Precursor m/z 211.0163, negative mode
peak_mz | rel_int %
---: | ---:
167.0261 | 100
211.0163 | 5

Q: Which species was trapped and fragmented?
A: [M-H]-
Q: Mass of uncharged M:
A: 212.0240
Q: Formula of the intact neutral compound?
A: C10H9ClO3
Q: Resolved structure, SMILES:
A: O=C(O)C1COc2ccc(Cl)cc2C1
Q: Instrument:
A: Orbitrap ID-X
Q: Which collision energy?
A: 15% (normalized)
